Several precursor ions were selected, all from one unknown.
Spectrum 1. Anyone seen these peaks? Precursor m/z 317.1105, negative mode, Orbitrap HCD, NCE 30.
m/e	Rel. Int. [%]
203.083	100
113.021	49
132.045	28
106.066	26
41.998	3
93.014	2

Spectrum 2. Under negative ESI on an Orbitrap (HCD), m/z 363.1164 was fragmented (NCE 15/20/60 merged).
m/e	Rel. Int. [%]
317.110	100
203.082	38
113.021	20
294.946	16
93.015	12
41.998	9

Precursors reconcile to 318.1178 from 317.1105 as [M-H]-, 318.1182 from 363.1164 as [M+HCOO]-.
Question: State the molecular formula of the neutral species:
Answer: C17H16F2N2O2
Question: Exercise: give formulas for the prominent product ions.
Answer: from the [M-H]- precursor, 203.083 C11H11N2O2-; 132.045 C8H6NO-; 113.021 C6H3F2-; 106.066 C7H8N-
Question: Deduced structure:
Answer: CCNC(=O)c1ccc(C)c(NC(=O)c2cccc(F)c2F)c1
